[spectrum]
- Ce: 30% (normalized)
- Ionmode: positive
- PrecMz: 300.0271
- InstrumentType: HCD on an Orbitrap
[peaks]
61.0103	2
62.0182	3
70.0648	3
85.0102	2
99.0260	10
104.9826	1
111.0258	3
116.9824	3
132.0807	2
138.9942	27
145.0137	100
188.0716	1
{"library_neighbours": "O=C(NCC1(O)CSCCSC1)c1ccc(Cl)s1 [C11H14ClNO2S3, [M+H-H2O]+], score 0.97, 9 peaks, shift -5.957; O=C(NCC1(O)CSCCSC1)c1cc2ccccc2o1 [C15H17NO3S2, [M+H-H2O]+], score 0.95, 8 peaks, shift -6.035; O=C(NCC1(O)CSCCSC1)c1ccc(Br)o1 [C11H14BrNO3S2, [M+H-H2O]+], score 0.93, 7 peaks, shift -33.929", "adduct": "[M+H-H2O]+", "formula": "C13H16ClNO2S2", "precursor_ion": "C13H15ClNOS2+", "groups": "amide, alcohol, thioether, benzene ring, aryl chloride", "smiles": "O=C(NCC1(O)CSCCSC1)c1cccc(Cl)c1", "name": "3-Chloro-N-[(6-hydroxy-1,4-dithiepan-6-yl)methyl]benzamide"}
